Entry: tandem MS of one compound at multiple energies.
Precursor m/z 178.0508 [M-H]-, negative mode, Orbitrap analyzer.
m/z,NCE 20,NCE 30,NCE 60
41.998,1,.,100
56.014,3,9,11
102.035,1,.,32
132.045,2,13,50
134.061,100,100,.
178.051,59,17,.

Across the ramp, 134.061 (C8H8NO-) is the base peak at the low end and 41.998 (CNO-) at the high end.
Formula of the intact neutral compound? C9H9NO3. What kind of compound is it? Benzenoids > Benzene and substituted derivatives > Benzoic acids and derivatives. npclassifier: Amino acids and Peptides; Small peptides; Aminoacids. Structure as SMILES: O=C(O)CNC(=O)c1ccccc1. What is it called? Hippuric acid. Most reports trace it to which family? Hominidae.
